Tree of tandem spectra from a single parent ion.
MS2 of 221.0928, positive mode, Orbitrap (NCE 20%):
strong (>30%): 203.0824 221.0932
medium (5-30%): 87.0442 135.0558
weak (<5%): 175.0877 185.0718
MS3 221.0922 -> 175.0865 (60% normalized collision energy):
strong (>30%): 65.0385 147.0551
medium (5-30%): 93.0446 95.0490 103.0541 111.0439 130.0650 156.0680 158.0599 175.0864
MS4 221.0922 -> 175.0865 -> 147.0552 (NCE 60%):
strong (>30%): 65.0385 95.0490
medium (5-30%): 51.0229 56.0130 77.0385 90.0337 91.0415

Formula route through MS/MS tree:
C11H13N2O3+ -(CH2O2)-> C10H11N2O+ -(C2H4)-> C8H7N2O+
{"adduct": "[M+H]+", "formula": "C11H12N2O3", "smiles": "O=C(O)CCCNc1nc2ccccc2o1"}
